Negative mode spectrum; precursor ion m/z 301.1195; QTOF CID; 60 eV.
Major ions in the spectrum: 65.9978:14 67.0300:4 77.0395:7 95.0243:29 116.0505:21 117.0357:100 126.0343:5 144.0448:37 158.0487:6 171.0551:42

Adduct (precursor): [M-H]-. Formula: C16H18N2O4. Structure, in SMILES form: CC(C)(C)C(NC(=O)c1coc(-c2ccccc2)n1)C(=O)O.
